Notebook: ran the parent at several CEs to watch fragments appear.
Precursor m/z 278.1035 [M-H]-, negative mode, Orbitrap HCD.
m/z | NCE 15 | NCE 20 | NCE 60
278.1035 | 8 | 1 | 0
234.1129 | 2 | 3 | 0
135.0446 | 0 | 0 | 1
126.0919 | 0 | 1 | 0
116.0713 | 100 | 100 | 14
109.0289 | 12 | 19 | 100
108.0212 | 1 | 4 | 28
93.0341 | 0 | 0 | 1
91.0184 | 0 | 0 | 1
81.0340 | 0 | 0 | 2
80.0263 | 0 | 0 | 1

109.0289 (C6H5O2-) becomes the base peak at high energy, while 116.0713 (C5H10NO2-) holds that role at low energy.
- Interpreted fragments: 116.0713 C5H10NO2-, 109.0289 C6H5O2-, 108.0212 C6H4O2-
- Top-ranked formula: C14H17NO5
- SMILES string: CCCN(CC(=O)O)C(=O)C1COc2ccccc2O1
